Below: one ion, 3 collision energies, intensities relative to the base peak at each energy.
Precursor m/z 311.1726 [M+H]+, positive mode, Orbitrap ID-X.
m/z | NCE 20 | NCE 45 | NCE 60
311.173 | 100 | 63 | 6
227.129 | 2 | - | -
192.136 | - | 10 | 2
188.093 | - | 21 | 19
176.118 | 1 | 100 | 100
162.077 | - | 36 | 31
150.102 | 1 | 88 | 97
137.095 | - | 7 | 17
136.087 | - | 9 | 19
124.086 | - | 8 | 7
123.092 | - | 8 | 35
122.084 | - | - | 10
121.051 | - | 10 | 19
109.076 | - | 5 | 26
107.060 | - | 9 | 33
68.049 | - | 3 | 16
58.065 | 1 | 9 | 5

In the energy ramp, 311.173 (C15H19N8+) starts as the base peak and 176.118 (C10H14N3+) ends as it.
{"fragments": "188.093 C9H10N5+, 176.118 C10H14N3+, 162.077 C7H8N5+, 150.102 C8H12N3+, 137.095 C7H11N3+, 136.087 C7H10N3+, 121.051 C5H5N4+, 109.076 C6H9N2+", "formula": "C15H18N8", "smiles": "Cc1cc(N2CCN(c3ccc4nncn4n3)CC2)nc(C)n1"}
